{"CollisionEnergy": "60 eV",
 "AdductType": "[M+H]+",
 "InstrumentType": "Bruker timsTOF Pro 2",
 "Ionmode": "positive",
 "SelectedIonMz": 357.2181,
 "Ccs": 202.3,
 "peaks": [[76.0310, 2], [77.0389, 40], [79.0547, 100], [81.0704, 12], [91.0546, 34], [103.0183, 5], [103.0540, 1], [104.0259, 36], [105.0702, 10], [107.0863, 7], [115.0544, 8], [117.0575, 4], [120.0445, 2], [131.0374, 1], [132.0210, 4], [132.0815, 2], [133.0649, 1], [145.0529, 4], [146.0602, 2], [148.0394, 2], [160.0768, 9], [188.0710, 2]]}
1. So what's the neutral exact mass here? 356.2100
2. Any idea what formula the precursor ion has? C21H29N2O3+
3. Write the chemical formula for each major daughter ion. 104.0259 C7H4O+; 79.0547 C6H7+; 77.0389 C6H5+
4. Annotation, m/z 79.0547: C6H7+
5. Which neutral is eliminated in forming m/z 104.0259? C14H25N2O2
6. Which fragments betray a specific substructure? 77.0389 = phenyl
7. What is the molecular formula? C21H28N2O3
8. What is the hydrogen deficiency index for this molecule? 9
9. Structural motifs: amide, benzene ring
10. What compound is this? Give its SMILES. CCOC1CC(NC(=O)c2ccc(C(=O)NC3CC3)cc2)C12CCCC2
